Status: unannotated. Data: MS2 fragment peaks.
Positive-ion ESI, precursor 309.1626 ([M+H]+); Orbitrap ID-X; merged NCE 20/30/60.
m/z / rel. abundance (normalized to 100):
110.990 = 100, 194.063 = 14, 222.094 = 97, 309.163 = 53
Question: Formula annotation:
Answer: C16H24N2O2S
Question: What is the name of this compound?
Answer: 4-{2-[1-(THIOPHENE-3-CARBONYL)PIPERIDIN-2-YL]ETHYL}MORPHOLINE
Question: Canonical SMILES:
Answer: C1CN(CCC2CCCCN2C(=O)c2ccsc2)CCO1
